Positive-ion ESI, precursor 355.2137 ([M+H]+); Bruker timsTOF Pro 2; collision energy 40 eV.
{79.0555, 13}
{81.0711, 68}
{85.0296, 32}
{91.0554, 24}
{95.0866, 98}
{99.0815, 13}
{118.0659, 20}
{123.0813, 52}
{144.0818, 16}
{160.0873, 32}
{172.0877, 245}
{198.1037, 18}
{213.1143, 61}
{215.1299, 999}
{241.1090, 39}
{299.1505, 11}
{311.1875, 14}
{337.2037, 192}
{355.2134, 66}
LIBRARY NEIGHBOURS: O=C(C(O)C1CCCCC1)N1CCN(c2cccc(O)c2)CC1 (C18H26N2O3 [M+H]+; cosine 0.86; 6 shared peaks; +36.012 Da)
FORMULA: C20H26N4O2
PRECURSOR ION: C20H27N4O2+
SMILES: CC1CCC(CCC(=O)N2CCn3c(Cc4ccccc4)nnc3C2)O1
NAME: 1-{3-benzyl-5H,6H,7H,8H-[1,2,4]triazolo[4,3-a]pyrazin-7-yl}-3-(5-methyloxolan-2-yl)propan-1-one
